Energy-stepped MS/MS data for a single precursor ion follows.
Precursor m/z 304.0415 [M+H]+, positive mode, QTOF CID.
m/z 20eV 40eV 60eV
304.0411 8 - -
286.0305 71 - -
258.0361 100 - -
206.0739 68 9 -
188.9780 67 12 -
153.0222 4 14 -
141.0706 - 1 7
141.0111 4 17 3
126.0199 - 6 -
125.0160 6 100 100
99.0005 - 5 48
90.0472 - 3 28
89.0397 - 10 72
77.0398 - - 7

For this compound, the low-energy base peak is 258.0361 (C11H13ClNO2S+) and the high-energy base peak is 125.0160 (C7H6Cl+).
1. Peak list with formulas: 286.0305 C12H13ClNO3S+, 258.0361 C11H13ClNO2S+, 188.9780 C7H6ClO2S+, 125.0160 C7H6Cl+, 90.0472 C7H6+, 89.0397 C7H5+
2. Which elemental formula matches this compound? C12H14ClNO4S
3. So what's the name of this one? 1-(2-chloro-4-methylbenzenesulfonyl)pyrrolidine-3-carboxylic acid
4. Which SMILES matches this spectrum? Cc1ccc(S(=O)(=O)N2CCC(C(=O)O)C2)c(Cl)c1
